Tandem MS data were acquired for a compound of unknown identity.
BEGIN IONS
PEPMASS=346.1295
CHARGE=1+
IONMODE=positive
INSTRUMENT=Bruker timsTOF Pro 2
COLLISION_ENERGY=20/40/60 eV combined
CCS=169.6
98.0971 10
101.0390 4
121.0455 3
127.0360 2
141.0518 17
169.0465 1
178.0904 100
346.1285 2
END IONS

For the [M+H]+ case the neutral comes to 346.1295 - 1.0073 = 345.1222 Da.
Mass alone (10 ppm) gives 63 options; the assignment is C16H21F2NO3S, error +3.5 ppm, RDBE 6.
Sub-formulas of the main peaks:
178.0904 C7H16NO2S+, loss of C9H6F2O
141.0518 C8H7F2+, loss of C8H15NO3S
101.0390 C8H5+, loss of C8H17F2NO3S
98.0971 C6H12N+, loss of C10H10F2O3S
Rough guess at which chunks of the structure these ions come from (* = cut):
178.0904 *N(C)C1CCCC1S(C)(=O)=O
141.0518 *CCc1cccc(F)c1F
98.0971 *C1CCCC1N(*)C
ID: CN(C(=O)CCc1cccc(F)c1F)C1CCCC1S(C)(=O)=O  FORMULA: C16H21F2NO3S
